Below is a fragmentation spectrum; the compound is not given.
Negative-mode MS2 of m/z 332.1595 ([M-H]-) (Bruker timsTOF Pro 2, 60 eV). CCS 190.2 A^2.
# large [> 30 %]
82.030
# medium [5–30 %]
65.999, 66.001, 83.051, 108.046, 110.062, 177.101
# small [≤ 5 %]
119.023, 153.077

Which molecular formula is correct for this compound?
C15H22F3N3O2
Tentative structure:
CCc1noc(C)c1C(=O)NCC1CCN(CC(F)(F)F)CC1
